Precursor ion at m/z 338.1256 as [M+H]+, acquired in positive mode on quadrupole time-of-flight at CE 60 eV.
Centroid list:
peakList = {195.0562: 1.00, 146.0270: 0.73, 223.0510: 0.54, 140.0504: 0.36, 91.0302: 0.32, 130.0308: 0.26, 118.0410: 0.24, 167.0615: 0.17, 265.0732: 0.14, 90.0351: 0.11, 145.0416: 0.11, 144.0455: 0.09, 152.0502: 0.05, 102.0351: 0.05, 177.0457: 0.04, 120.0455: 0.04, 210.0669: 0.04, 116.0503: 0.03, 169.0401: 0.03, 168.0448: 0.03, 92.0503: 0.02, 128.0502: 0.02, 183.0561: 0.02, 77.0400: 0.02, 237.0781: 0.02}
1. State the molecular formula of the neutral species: C17H15N5O3
2. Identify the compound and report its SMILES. C(=O)(OCC)c1ccccc1NC(=O)c1ccnc(-n2cncn2)c1
